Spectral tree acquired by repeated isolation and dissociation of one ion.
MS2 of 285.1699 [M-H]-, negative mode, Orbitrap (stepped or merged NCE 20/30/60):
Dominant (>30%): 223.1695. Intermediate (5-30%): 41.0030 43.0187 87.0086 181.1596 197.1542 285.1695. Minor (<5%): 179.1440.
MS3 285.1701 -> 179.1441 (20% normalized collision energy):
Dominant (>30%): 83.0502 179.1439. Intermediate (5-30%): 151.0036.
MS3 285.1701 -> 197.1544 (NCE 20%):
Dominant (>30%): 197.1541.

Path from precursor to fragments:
C15H25O5- -(C3H6O4)-> C12H19O-
C15H25O5- -(C3H4O3)-> C12H21O2-
Formula: C15H26O5
Class: Fatty Acyls / Fatty acids and conjugates
Name: 2-dec-4-enyl-3-hydroxypentanedioic acid
Smiles: OC(=O)CC(O)C(CCCC=CCCCCC)C(=O)O
